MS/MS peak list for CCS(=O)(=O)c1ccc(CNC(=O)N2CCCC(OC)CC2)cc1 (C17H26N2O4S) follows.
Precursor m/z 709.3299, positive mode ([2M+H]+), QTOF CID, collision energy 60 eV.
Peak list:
strong (>30%): 102.055 156.102
medium (5-30%): 98.096
weak (<5%): 96.080 112.110 124.074 124.078
CCS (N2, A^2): 256.4
